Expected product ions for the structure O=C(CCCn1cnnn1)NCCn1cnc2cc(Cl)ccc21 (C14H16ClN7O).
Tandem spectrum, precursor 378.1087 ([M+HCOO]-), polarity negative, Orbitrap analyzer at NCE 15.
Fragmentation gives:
61.988 145
69.021 134 CHN4-
151.007 311 C7H4ClN2-
304.097 879
332.103 999 C14H15ClN7O-
